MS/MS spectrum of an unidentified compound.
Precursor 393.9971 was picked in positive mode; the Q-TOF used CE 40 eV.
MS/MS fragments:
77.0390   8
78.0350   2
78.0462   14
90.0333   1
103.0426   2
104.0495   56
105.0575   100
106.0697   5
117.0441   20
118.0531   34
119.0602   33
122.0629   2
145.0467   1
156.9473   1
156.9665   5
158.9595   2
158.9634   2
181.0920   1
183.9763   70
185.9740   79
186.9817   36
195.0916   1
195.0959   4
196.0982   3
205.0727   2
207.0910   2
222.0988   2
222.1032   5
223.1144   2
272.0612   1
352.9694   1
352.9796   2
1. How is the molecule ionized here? [M+H]+
2. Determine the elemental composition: C14H12BrN5O2S
3. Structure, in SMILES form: Cc1cc(NS(=O)(=O)c2cccc(-n3cnnn3)c2)ccc1Br
